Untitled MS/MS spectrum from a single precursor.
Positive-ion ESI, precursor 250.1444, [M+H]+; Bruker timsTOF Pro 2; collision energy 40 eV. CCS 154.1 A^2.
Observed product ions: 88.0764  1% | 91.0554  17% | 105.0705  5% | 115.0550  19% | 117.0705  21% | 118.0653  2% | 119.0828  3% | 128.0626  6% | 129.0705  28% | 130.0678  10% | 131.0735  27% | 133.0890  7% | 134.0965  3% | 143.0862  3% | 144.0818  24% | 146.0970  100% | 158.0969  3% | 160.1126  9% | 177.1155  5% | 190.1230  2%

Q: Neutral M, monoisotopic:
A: 249.1365
Q: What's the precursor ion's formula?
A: C14H20NO3+
Q: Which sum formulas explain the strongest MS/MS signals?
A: 160.1126 C11H14N+; 146.0970 C10H12N+; 144.0818 C10H10N+; 131.0735 C9H9N+; 129.0705 C10H9+; 117.0705 C9H9+; 115.0550 C9H7+; 91.0554 C7H7+
Q: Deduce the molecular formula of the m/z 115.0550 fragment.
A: C9H7+
Q: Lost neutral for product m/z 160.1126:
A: C3H6O3
Q: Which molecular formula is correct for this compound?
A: C14H19NO3
Q: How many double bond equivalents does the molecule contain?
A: 6
Q: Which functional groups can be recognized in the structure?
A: carboxylic acid, tertiary amine, benzene ring, morpholine
Q: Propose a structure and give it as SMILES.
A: CC(C(=O)O)N1CCOC(C)(c2ccccc2)C1
